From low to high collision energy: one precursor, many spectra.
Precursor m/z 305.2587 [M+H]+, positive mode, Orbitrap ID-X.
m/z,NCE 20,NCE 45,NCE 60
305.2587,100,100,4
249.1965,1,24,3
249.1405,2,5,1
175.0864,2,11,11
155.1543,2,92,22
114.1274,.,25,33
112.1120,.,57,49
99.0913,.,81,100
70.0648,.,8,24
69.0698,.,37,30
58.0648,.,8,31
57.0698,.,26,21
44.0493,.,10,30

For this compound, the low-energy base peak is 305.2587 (C19H33N2O+) and the high-energy base peak is 99.0913 (C5H11N2+).
FRAGMENTS: 249.1965 C15H25N2O+; 155.1543 C9H19N2+; 114.1274 C7H16N+; 112.1120 C7H14N+; 99.0913 C5H11N2+; 70.0648 C4H8N+; 69.0698 C5H9+; 58.0648 C3H8N+
FORMULA: C19H32N2O
SMILES: CC(C)(C)c1ccccc1OCCCCCN1CCNCC1
